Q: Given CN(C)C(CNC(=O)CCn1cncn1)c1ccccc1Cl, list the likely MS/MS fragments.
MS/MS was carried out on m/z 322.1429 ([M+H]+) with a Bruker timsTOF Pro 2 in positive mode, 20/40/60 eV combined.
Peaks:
70.040|4
91.055|4
118.066|13
119.073|13
124.051|12
137.016|5
154.042|81
208.053|100
277.085|23
322.142|13
CCS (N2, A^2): 169.9
